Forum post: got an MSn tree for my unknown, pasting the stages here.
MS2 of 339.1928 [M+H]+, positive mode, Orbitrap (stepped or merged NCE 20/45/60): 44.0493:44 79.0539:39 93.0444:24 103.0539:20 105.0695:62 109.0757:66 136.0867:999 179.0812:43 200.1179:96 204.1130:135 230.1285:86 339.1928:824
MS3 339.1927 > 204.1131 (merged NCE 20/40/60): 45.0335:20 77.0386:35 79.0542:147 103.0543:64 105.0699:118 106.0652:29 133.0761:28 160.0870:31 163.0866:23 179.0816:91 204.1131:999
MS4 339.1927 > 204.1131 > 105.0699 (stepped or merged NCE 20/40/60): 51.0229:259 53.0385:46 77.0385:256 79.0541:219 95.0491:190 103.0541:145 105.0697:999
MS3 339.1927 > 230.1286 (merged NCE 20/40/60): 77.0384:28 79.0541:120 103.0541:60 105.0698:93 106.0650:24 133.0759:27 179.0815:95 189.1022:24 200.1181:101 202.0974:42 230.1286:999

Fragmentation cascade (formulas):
C18H23N6O+ -(C7H9N3)-> C11H14N3O+
C18H23N6O+ -(C5H7N3)-> C13H16N3O+
{"formula": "C18H22N6O", "name": "3-(4-(5-Methylpyrimidin-4-yl)piperazine-1-carbonyl)-5,6,7,8-tetrahydrocinnoline", "smiles": "Cc1cncnc1N1CCN(C(=O)c2cc3c(nn2)CCCC3)CC1"}
